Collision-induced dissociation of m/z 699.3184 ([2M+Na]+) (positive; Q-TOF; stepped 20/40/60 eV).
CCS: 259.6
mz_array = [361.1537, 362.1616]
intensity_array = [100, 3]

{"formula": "C17H23FN2O4"}
